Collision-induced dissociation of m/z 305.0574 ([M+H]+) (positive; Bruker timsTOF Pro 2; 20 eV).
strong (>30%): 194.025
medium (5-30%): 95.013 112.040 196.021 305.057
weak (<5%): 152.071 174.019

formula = C12H11F3N2O2S
smiles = c1ccc(C(=O)NC(CC)c2nc(C(F)(F)F)cs2)o1
name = N-{1-[4-(trifluoromethyl)-1,3-thiazol-2-yl]propyl}furan-2-carboxamide
